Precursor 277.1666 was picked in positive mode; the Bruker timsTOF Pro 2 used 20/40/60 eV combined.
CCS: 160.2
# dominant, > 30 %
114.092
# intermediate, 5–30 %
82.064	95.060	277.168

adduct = [M+H-CH3OH]+
formula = C15H24N4O3
precursor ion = C14H21N4O2+
fragments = 114.092 C6H12NO+; 95.060 C5H7N2+; 82.064 C5H8N+
smiles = CNC(=O)C1(COC)CCCN1C(=O)CCc1cnn(C)c1
